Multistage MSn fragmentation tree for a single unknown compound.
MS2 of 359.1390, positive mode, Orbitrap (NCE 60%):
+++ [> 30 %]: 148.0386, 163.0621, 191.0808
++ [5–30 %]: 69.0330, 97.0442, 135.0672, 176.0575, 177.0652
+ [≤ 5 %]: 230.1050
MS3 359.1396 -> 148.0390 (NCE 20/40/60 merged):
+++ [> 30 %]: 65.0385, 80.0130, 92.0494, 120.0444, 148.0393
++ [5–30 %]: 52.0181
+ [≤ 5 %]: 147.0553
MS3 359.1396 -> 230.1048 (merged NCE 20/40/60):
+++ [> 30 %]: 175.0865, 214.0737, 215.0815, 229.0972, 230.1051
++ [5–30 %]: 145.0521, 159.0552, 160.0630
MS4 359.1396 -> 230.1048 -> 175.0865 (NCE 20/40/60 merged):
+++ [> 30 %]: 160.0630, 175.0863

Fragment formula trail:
C19H20FN2O4+ -(C11H14FNO2)-> C8H6NO2+
C19H20FN2O4+ -(C6H6FO2)-> C13H14N2O2+ -(C3H3O)-> C10H11N2O+
ADDUCT: [M+H]+
FORMULA: C19H19FN2O4
SMILES: COc1ccc(NC(=O)COc2ccccc2F)cc1N1CCCC1=O
NAME: 2-(2-fluorophenoxy)-N-[4-methoxy-3-(2-oxopyrrolidin-1-yl)phenyl]acetamide
